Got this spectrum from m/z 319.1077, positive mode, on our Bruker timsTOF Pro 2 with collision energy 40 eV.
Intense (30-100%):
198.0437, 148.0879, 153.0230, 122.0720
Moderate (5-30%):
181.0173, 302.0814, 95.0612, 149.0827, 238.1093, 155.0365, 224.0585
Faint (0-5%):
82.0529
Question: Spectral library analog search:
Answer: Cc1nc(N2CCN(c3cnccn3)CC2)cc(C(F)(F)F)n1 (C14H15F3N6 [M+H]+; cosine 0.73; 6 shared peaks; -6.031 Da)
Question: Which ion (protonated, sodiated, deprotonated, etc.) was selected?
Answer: [M+H]+
Question: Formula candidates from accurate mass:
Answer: C14H15ClN6O (+2.6 ppm), C13H22ClF3OS (-8.7 ppm), C7H11F5N8O (+8.9 ppm); 72 CHNOPSFCl formulas within 10 ppm
Question: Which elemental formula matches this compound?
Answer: C14H15ClN6O
Question: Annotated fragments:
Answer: 198.0437 C8H9ClN3O+; 153.0230 C7H6ClN2+; 122.0720 C6H8N3+
Question: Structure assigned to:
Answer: 5-chloro-6-[4-(pyrazin-2-yl)piperazin-1-yl]pyridine-3-carboxamide
Question: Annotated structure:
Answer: NC(=O)c1cnc(N2CCN(c3cnccn3)CC2)c(Cl)c1
